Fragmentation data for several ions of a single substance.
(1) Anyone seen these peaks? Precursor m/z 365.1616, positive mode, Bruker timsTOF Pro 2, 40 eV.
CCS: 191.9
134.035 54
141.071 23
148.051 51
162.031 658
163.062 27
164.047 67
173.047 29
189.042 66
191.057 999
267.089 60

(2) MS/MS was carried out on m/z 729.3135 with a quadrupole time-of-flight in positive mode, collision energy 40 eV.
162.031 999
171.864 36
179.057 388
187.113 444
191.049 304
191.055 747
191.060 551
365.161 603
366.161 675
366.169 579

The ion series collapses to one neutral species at 364.1543 from 365.1616 as [M+H]+; 364.1531 from 729.3135 as [2M+H]+.
Q: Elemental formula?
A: C20H20N4O3
Q: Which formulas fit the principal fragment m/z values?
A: from the [M+H]+ precursor, 267.089 C14H11N4O2+; 191.057 C8H7N4O2+; 189.042 C8H5N4O2+; 164.047 C7H6N3O2+; 162.031 C7H4N3O2+
Q: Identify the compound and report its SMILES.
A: c1ccccc1C1N(C(=O)c2cnc3[nH]c(=O)[nH]c3c2)CC12CCOCC2
